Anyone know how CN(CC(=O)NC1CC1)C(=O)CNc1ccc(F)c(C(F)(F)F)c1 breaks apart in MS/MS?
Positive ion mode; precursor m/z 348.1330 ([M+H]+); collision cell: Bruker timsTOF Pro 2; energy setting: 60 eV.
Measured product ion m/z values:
major (over 30%) | 192.044
moderate (5 to 30%) | 122.041 123.048 [C7H6FN+] 145.027 152.031 [C8H4F2N+] 163.017 164.024
minor (up to 5%) | 72.046 [C3H6NO+] 91.054 134.026 172.035 [C8H5F3N+]
